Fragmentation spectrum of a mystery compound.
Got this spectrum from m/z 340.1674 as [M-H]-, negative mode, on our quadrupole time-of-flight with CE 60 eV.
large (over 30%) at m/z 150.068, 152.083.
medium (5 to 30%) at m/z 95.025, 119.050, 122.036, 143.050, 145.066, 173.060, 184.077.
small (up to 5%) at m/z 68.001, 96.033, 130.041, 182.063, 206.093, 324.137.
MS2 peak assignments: 152.083 C7H10N3O-; 150.068 C7H8N3O-; 145.066 C10H9O-
Note: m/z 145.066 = C10H9O-
Loss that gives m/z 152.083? C12H12O2
Give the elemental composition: C19H23N3O3
Degree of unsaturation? 10
Structure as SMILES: Cc1noc(C2CCN(C(=O)C3CCCc4c(O)cccc43)CC2)n1
Identify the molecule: 5-[4-(3-methyl-1,2,4-oxadiazol-5-yl)piperidine-1-carbonyl]-5,6,7,8-tetrahydronaphthalen-1-ol
